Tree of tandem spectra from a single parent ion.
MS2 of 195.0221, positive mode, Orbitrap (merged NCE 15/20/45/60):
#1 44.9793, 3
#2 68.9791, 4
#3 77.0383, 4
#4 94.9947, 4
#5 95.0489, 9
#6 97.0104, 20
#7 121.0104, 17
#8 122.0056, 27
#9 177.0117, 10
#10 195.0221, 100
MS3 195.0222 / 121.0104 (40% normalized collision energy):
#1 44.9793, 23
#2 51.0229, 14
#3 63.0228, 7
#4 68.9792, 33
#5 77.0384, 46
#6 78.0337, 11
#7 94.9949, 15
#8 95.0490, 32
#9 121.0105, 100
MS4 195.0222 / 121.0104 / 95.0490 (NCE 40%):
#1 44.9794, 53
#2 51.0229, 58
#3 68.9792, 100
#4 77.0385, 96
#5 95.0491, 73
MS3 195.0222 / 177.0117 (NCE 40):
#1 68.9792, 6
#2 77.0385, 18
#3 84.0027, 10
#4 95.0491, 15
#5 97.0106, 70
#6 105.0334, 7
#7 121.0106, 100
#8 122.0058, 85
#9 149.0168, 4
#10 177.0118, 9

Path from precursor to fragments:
C8H7N2O2S+, minus H2O gives C8H5N2OS+
Adduct	[M+H]+
Formula	C8H6N2O2S
Smiles	O=C(O)c1cc(-c2cccs2)[nH]n1
